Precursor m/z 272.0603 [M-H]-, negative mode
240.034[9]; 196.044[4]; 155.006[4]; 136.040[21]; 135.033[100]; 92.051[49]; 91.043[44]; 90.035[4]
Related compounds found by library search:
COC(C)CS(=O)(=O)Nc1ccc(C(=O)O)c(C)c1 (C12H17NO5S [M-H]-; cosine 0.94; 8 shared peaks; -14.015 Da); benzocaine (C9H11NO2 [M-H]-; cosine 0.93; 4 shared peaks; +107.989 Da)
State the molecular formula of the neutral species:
C11H15NO5S
functional_groups:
carboxylic acid; methoxy; aniline nitrogen; sulfonamide; benzene ring
Any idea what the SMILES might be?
COC(C)CS(=O)(=O)Nc1ccc(C(=O)O)cc1
Exam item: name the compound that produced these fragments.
4-(2-methoxypropanesulfonamido)benzoic acid
Instrument:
Bruker timsTOF Pro 2
Collision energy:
40 eV
Collision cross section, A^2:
158.3
